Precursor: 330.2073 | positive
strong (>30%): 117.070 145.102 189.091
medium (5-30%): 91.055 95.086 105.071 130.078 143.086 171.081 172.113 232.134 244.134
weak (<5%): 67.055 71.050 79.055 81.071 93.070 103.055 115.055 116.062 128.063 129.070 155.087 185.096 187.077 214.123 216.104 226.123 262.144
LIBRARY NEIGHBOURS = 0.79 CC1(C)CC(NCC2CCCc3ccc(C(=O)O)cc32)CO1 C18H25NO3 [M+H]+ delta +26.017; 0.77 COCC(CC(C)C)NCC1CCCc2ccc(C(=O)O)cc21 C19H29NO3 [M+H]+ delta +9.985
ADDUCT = [M+H]+
NEUTRAL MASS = 329.1991
CANDIDATE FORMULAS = C20H27NO3 (+2.8 ppm), C10H25F2N7O3 (+4.0 ppm), C15H28ClN5O (+5.4 ppm); 17 CHNOPSFCl formulas within 10 ppm
FORMULA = C20H27NO3
SMILES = O=C(O)c1ccc2c(c1)C(CNC1CCOC3(CCC3)C1)CCC2
INSTRUMENT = Bruker timsTOF Pro 2
COLLISION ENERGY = 40 eV
CCS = 180.0
